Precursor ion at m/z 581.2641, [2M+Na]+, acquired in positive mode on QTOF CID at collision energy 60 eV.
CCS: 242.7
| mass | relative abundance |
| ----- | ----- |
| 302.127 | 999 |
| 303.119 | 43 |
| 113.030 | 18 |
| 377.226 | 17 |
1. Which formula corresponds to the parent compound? C17H17N3O
